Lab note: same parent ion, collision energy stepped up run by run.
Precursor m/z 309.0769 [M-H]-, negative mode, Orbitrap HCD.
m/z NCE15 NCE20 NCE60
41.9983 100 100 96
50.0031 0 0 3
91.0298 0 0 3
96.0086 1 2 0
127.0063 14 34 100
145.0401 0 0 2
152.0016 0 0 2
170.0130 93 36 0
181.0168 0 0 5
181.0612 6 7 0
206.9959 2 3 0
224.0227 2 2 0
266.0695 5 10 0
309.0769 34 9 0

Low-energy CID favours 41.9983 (CNO-), whereas high-energy CID favours 127.0063 (C5H4ClN2-).
1. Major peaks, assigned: 170.0130 C6H5ClN3O-, 127.0063 C5H4ClN2-, 41.9983 CNO-
2. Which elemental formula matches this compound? C13H15ClN4O3
3. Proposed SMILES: CC(C)N1C(=O)CC(NC(=O)Nc2cncc(Cl)c2)C1=O
